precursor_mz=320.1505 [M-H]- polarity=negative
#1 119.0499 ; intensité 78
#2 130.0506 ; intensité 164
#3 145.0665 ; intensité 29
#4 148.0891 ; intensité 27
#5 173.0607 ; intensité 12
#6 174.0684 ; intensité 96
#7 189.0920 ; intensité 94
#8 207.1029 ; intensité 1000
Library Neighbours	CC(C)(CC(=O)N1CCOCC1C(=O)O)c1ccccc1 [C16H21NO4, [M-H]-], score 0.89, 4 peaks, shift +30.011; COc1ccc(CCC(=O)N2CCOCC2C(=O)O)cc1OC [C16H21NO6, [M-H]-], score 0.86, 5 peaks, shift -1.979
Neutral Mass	321.1576
Candidate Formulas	C13H19F4N5 (+0.4 ppm), C17H23NO5 (+0.5 ppm), C21H23NS (+8.3 ppm); 26 CHNOPSFCl formulas within 10 ppm
Formula	C17H23NO5
Rdbe	7
Smiles	COc1ccc(CCCCC(=O)N2CCOCC2C(=O)O)cc1
Instrument	Bruker timsTOF Pro 2
Collision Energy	40 eV
Ccs	177.6
